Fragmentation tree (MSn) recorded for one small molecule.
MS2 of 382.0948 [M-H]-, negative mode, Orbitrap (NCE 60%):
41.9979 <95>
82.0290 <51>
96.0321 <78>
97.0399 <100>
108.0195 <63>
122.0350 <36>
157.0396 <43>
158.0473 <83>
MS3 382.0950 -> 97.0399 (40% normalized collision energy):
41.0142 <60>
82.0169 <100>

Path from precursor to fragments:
C20H17ClN3O3- -(C16H12ClNO2)-> C4H5N2O-
Formula	C20H18ClN3O3
Smiles	Cc1cc(NC(=O)C(Cc2ccccc2)NC(=O)c2ccccc2Cl)no1
